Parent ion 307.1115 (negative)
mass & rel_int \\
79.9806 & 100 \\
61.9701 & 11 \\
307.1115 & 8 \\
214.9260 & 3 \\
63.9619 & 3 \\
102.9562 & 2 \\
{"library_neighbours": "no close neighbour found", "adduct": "[M-H]-", "candidate_formulas": "C9H21N6O2PS (+1.1 ppm), C15H20N2O3S (-2.2 ppm), C17H21ClO3 (+2.8 ppm), C23H16O (-4.3 ppm); 20 CHNOPSFCl formulas within 5 ppm", "formula": "C15H20N2O3S", "groups": "amide; sulfonamide; benzene ring; pyrrolidine", "name": "1-[1-(3-methylphenyl)cyclopropanecarbonyl]pyrrolidine-3-sulfonamide", "smiles": "Cc1cccc(C2(C(=O)N3CCC(S(N)(=O)=O)C3)CC2)c1", "instrument": "Orbitrap ID-X", "collision_energy": "30% (normalized)"}
